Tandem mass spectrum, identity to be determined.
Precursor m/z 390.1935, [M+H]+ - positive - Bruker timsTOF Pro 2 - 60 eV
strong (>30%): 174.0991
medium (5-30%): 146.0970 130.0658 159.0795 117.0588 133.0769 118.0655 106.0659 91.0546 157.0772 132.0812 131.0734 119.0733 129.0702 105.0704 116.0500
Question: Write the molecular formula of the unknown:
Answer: C22H23N5O2
Question: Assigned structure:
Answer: n1c(NC(=O)NCc2cccc(N3CCCC3=O)c2)c(-c2ccccc2)cn1C
Question: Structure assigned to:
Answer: 3-(1-methyl-4-phenyl-1H-pyrazol-3-yl)-1-{[3-(2-oxopyrrolidin-1-yl)phenyl]methyl}urea
